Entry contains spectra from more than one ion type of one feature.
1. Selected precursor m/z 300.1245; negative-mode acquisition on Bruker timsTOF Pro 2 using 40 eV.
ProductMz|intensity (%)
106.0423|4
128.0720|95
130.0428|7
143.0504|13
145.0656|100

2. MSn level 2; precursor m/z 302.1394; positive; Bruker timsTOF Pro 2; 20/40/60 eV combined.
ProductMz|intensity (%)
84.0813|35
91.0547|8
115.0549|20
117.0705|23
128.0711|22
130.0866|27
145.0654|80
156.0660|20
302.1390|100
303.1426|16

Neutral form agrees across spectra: 301.1318 from 300.1245 as [M-H]-, 301.1321 from 302.1394 as [M+H]+.
- What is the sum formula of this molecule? C17H19NO4
- Interpreted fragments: from the [M-H]- precursor, 145.0656 C10H9O-; 143.0504 C10H7O-; 130.0428 C9H6O-; 128.0720 C6H10NO2-
- Annotation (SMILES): CC(C(=O)N1CCC(C)(C(=O)O)C1)c1cc2ccccc2o1
